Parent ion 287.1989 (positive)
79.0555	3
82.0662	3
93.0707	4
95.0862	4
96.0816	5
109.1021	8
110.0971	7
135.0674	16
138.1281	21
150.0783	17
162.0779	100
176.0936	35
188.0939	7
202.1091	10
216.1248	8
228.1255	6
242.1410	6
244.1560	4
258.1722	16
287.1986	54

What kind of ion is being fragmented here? [M+H]+
Possible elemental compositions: C14H27ClN4 (-2.8 ppm), C15H22N6 (+3.6 ppm), C19H26O2 (-5.8 ppm), C12H26N6S (-8.2 ppm); 10 CHNOPSFCl formulas within 10 ppm
Molecular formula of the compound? C15H22N6
Canonical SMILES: Cc1nc2ccc(N3CCCC(C4CCNC4)C3)nn2n1
Instrument: Bruker timsTOF Pro 2
Which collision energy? 40 eV
